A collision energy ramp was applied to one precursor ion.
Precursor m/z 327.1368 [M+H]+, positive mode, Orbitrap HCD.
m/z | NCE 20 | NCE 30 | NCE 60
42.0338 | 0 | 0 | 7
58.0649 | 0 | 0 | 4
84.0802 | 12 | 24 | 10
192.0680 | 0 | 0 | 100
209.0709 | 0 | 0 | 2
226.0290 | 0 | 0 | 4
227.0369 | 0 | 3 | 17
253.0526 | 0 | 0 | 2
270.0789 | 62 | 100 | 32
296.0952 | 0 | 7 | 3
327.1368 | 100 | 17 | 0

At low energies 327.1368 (C18H20ClN4+) dominates the spectrum; 192.0680 (C13H8N2+) does so at high energies.
{"fragments": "270.0789 C15H13ClN3+, 227.0369 C13H8ClN2+, 192.0680 C13H8N2+, 84.0802 C5H10N+", "formula": "C18H19ClN4", "class": "Organoheterocyclic compounds > Benzodiazepines > Dibenzodiazepines", "name": "clozapine", "smiles": "CN1CCN(C2=Nc3cc(Cl)ccc3Nc3ccccc32)CC1"}
